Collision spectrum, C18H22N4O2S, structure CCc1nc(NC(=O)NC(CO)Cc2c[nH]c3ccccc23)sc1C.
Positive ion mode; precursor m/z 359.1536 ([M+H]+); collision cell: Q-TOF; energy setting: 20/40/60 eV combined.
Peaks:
ABUNDANT, 30-100%: m/z 130.066 [C9H8N+], 143.065 [C6H11N2S+], 169.044 [C7H9N2OS+], 174.092 [C11H12NO+], 191.119 [C11H15N2O+]
LESS ABUNDANT, 5-30%: m/z 101.043, 128.041 [C5H8N2S+], 132.081 [C9H10N+], 359.154 [C18H23N4O2S+]
LOW ABUNDANCE, 0-5%: m/z 116.054, 127.033 [C5H7N2S+], 154.021 [C6H6N2OS+]
Collision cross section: 183.0
